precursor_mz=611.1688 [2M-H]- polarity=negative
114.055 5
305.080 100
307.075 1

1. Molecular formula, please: C14H15ClN4O2
2. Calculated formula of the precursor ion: C28H29Cl2N8O4-
3. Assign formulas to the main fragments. 114.055 C5H8NO2-
4. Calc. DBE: 9
5. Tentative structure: O=C(O)C1CCCN1Cc1cn(-c2ccc(Cl)cc2)nn1
6. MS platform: Bruker timsTOF Pro 2
7. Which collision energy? 20 eV
8. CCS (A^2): 231.1
